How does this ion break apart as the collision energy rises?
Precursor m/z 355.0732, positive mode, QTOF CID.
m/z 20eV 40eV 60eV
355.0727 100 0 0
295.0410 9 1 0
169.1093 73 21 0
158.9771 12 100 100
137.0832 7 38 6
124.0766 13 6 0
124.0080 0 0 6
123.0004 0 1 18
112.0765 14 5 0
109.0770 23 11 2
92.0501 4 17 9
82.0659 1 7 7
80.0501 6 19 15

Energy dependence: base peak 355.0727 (C15H17Cl2N4O2+) at low CE -> 158.9771 (C7H5Cl2+) at high CE.
1. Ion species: [M+H]+
2. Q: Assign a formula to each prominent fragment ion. 169.1093 C7H13N4O+, 158.9771 C7H5Cl2+, 124.0766 C7H10NO+, 123.0004 C7H4Cl+, 112.0765 C6H10NO+, 92.0501 C6H6N+, 80.0501 C5H6N+
3. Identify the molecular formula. C15H16Cl2N4O2
4. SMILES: COC1CN(C(=O)Cc2cccc(Cl)c2Cl)CC1c1c[nH]nn1
